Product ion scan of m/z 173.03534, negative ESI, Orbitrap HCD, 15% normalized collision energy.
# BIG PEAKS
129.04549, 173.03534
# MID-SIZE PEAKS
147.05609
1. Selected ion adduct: [M-H]-
2. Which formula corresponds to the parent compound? C9H6N2O2
3. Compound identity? 1,5-Naphthyridine-3-carboxylic acid
4. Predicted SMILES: O=C(O)c1cnc2cccnc2c1
